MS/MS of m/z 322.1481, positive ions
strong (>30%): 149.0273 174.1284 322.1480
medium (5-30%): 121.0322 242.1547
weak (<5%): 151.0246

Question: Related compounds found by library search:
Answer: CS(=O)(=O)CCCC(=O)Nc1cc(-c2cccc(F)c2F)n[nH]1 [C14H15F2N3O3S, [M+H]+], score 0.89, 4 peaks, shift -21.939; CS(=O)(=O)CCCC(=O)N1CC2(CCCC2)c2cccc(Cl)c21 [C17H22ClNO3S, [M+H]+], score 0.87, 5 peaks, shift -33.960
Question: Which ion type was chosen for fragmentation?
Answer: [M+H]+
Question: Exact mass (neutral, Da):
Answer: 321.1399
Question: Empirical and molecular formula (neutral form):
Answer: C17H23NO3S
Question: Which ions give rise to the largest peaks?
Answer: 242.1547 C16H20NO+, 174.1284 C12H16N+, 149.0273 C5H9O3S+, 121.0322 C4H9O2S+
Question: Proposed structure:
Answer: CS(=O)(=O)CCCC(=O)N1CC2(CCCC2)c2ccccc21
Question: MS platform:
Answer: Bruker timsTOF Pro 2
Question: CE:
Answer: 20 eV
Question: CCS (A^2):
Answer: 175.1
